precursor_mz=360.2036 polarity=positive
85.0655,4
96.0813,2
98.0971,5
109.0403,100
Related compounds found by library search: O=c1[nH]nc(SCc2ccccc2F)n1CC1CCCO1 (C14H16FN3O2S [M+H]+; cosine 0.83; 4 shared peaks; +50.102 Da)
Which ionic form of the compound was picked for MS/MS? [M+H]+
Molecular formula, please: C18H25N5O3
Total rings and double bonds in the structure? 9
Annotation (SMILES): COC(C(=O)N1CCCCCC1c1noc(-c2cnn(C)c2)n1)C1CC1
Instrument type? Bruker timsTOF Pro 2
CE: 40 eV
CCS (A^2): 187.5
